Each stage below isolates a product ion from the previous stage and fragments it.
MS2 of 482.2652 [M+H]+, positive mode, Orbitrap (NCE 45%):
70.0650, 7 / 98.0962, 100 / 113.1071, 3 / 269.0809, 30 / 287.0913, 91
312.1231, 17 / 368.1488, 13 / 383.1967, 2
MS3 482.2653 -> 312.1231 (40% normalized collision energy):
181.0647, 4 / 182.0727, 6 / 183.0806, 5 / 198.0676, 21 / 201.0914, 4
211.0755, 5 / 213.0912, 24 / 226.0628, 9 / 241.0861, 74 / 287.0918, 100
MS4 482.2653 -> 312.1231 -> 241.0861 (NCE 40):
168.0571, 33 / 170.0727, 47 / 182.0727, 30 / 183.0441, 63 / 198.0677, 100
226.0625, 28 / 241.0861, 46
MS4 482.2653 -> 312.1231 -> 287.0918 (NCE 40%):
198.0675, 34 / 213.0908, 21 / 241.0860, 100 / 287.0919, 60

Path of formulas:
C27H36N3O5+ -(C9H18N2O)-> C18H18NO4+ -(C3H5NO)-> C15H13O3+
- From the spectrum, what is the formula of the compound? C27H35N3O5
- Resolved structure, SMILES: O=C(CC)N1CCOc2c(cc(-c3cc(OC)cc(OC)c3)cc2C(=O)NC2CCCN(C)C2)C1
